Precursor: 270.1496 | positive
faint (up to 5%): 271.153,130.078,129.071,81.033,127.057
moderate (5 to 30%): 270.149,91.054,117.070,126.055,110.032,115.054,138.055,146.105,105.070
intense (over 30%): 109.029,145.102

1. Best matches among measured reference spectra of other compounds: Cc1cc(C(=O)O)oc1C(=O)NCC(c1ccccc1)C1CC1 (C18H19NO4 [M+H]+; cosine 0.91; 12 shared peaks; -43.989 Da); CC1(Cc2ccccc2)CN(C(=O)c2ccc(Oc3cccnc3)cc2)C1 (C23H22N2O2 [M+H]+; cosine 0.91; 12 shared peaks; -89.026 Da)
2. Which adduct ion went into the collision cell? [M+H-H2O]+
3. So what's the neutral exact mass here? 287.1521
4. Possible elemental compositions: C10H21N7OS (+0.2 ppm), C12H24F3NOS (-0.6 ppm), C17H21NO3 (+2.6 ppm); 16 CHNOPSFCl formulas within 10 ppm
5. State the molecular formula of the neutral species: C17H21NO3
6. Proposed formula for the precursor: C17H20NO2+
7. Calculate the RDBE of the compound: 8
8. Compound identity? N-(2-benzyl-3-hydroxy-2-methylpropyl)-3-methylfuran-2-carboxamide
9. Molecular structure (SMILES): Cc1ccoc1C(=O)NCC(C)(CO)Cc1ccccc1
10. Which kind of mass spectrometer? Bruker timsTOF Pro 2
11. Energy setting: stepped 20/40/60 eV
12. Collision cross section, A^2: 158.6
